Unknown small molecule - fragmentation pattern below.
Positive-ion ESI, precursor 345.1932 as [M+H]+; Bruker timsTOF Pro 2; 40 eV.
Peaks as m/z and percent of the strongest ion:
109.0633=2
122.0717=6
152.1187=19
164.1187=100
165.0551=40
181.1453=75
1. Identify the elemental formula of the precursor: C18H25N4O3+
2. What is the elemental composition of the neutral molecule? C18H24N4O3
3. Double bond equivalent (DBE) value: 9
4. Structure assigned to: 2-hydroxy-3-methoxy-5-methyl-N-(2-{5H,6H,7H,8H,9H-[1,2,4]triazolo[4,3-a]azepin-3-yl}ethyl)benzamide
5. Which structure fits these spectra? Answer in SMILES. COc1cc(C)cc(C(=O)NCCc2nnc3n2CCCCC3)c1O
